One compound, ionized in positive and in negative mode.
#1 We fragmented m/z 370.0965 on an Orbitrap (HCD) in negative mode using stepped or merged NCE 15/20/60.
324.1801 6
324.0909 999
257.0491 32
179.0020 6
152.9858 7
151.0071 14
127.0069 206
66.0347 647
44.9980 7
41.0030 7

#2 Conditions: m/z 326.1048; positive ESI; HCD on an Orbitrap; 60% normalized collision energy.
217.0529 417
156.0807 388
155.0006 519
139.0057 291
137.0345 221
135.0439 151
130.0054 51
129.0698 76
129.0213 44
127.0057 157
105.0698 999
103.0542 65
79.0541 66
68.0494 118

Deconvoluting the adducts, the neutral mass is 325.0983 from 370.0965 as [M+HCOO]-, 325.0975 from 326.1048 as [M+H]+.
State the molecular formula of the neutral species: C18H16ClN3O. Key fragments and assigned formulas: from the [M+HCOO]- precursor, 324.0909 C18H15ClN3O-; 257.0491 C14H10ClN2O-; 127.0069 C5H4ClN2-; 66.0347 C4H4N-. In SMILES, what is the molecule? O=C(CC(c1ccccc1)n1cccc1)Nc1ccc(Cl)nc1. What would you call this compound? EiM08-39230.
